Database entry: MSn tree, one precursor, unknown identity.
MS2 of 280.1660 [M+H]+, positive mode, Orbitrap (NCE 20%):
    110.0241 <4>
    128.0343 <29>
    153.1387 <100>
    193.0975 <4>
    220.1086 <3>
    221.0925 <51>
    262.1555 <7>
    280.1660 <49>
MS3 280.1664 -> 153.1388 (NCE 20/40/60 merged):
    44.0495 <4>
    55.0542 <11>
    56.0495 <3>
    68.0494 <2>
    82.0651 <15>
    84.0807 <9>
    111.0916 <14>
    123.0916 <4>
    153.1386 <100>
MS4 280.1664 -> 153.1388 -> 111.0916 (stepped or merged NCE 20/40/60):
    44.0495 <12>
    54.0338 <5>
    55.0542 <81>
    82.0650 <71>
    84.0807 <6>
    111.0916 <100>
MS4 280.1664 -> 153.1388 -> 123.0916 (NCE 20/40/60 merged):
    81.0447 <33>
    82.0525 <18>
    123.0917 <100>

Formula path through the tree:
C14H22N3O3+ -(C5H5NO3)-> C9H17N2+ -(C3H6)-> C6H11N2+
C14H22N3O3+ -(C5H5NO3)-> C9H17N2+ -(C2H6)-> C7H11N2+
Q: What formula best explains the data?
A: C14H21N3O3
Q: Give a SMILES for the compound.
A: CCCNC(=O)C1CCCN(C(=O)c2ncoc2C)C1
